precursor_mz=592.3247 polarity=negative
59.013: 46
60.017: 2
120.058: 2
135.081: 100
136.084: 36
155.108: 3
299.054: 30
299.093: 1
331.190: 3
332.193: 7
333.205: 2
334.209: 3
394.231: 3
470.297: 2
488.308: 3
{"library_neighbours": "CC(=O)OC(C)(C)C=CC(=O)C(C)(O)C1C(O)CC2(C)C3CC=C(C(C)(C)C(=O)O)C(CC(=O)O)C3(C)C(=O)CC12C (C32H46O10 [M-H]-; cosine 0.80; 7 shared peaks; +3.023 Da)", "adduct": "[M]-", "neutral_mass": "592.3247", "formula": "C32H48O10", "fragments": "155.108 C9H15O2-; 135.081 C9H11O-; 59.013 C2H3O2-", "diagnostic_ions": "59.013 = acetate or sugar cross-ring ion", "class": "Lipids and lipid-like molecules > Prenol lipids > Triterpenoids", "smiles": "CC(=O)OC(C)(C)CCC(=O)C(C)(O)C1C(O)CC2(C)C3CC=C(C(C)(C)C(=O)O)C(CC(=O)O)C3(C)C(=O)CC12C", "reported_from": "Trichosanthes cucumeroides", "instrument": "Orbitrap ID-X", "collision_energy": "NCE 30"}
